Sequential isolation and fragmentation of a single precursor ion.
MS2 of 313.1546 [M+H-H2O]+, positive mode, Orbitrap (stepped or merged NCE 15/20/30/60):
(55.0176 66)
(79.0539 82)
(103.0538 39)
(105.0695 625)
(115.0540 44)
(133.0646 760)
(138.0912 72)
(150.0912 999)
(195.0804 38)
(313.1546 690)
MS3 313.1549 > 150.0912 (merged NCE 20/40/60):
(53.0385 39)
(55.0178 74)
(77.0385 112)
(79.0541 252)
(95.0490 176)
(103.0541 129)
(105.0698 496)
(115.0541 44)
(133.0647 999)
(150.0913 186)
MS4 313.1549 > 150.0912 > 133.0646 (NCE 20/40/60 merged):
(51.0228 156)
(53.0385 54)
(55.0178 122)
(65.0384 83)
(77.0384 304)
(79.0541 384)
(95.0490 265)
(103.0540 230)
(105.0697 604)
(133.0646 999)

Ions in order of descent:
C18H21N2O3+ -(C9H9NO2)-> C9H12NO+ -(H3N)-> C9H9O+
- Proposed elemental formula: C18H22N2O4
- Give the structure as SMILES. CCOc1ccc(NC(=O)NCC2(O)CCCc3occc32)cc1
